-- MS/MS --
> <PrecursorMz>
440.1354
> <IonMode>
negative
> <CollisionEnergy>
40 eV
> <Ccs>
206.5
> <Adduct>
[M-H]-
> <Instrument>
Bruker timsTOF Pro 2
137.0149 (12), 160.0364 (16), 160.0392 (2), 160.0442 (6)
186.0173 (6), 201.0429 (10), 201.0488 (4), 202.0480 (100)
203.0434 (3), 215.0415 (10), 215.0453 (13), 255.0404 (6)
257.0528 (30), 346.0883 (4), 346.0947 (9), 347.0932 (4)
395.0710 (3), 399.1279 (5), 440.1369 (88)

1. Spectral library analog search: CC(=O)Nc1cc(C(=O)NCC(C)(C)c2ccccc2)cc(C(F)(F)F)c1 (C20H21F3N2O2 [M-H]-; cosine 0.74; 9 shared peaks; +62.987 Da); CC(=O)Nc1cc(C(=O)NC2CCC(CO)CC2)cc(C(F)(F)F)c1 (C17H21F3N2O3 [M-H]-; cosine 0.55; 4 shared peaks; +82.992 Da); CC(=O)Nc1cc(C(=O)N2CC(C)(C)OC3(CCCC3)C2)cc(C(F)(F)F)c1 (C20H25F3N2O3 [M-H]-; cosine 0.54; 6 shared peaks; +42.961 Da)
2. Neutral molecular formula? C21H23ClF3N3O2
3. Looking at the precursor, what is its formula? C21H22ClF3N3O2-
4. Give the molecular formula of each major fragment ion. 202.0480 C9H7F3NO-, 186.0173 C8H3F3NO-, 160.0364 C7H5F3N-
5. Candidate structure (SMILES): CC(=O)Nc1cc(C(=O)NCC(CN(C)C)c2ccc(Cl)cc2)cc(C(F)(F)F)c1
6. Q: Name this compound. N-[2-(4-chlorophenyl)-3-(dimethylamino)propyl]-3-acetamido-5-(trifluoromethyl)benzamide
